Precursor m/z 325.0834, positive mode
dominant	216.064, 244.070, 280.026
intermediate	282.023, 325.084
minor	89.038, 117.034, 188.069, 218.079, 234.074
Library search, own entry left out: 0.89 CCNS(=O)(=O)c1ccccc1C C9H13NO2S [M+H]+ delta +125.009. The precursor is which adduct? [M+H]+. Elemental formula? C12H15F3N2O3S. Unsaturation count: 5. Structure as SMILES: N(CC(F)(F)F)C(=O)Cc1ccc(S(=O)(=O)NCC)cc1. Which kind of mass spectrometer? Bruker timsTOF Pro 2. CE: 20 eV. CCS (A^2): 173.5.
